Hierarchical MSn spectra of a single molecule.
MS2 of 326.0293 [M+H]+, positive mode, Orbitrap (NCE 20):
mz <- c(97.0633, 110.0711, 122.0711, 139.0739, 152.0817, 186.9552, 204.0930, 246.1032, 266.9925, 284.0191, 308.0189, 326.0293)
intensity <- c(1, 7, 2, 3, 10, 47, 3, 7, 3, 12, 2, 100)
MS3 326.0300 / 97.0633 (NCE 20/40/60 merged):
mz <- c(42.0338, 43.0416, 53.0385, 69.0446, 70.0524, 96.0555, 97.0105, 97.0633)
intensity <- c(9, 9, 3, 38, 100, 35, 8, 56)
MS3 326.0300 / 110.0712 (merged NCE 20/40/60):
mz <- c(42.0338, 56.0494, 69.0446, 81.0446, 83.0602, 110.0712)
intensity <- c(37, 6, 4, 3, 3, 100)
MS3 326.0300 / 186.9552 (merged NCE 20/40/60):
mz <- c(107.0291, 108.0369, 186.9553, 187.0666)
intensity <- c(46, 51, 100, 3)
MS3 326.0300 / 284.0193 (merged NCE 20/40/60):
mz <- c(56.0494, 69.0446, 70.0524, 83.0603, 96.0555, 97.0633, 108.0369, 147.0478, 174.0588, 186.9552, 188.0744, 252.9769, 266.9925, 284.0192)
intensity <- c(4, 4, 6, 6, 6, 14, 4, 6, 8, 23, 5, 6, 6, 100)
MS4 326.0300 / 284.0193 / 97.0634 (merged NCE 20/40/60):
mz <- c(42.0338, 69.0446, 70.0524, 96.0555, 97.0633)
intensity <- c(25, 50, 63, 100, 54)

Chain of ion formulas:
C13H14BrFN3O+, minus C9H7BrFO gives C4H7N3+
C13H14BrFN3O+, minus C8H6BrFO gives C5H8N3+
C13H14BrFN3O+, minus C6H9N3O gives C7H5BrF+
C13H14BrFN3O+, minus C2H2O gives C11H12BrFN3+, minus C7H5BrF gives C4H7N3+
Q: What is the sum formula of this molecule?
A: C13H13BrFN3O
Q: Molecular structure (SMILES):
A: CC(=O)N(Cc1cc(F)ccc1Br)c1cnn(C)c1
